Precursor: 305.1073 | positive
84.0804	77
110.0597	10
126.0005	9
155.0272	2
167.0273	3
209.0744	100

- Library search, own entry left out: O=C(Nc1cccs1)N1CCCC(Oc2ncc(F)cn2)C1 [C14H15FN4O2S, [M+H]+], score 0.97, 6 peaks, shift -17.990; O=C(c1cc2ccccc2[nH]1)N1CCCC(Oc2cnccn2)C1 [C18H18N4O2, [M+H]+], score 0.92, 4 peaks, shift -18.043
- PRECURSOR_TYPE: [M+H]+
- Candidate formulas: C9H20O11 (-1.8 ppm), C14H16N4O2S (+2.1 ppm), C10H21FO7S (+2.7 ppm), C19H13FN2O (-3.8 ppm), C11H20ClF3N2S (+4.1 ppm); 26 CHNOPSFCl formulas within 5 ppm
- Give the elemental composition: C14H16N4O2S
- RDBE: 9
- Tentative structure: O=C(Nc1cccs1)N1CCCC(Oc2cccnn2)C1
- Which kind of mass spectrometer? Orbitrap ID-X
- Collision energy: NCE 20
